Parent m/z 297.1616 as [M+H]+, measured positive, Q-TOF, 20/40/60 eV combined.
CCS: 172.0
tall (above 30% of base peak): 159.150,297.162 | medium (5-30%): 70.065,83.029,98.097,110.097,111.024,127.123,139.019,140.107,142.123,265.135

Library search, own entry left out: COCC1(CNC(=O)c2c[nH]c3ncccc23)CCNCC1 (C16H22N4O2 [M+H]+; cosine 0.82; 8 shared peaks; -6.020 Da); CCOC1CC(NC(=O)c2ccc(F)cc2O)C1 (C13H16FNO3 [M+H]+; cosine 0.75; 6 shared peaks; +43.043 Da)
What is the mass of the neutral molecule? 296.1536
Which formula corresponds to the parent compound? C15H21FN2O3
For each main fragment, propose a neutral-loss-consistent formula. 159.150 C8H19N2O+; 142.123 C8H16NO+; 139.019 C7H4FO2+; 127.123 C7H15N2+; 70.065 C4H8N+
Proposed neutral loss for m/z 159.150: C7H3FO2
Canonical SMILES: COCCN1CCC(CNC(=O)c2cc(F)ccc2O)C1
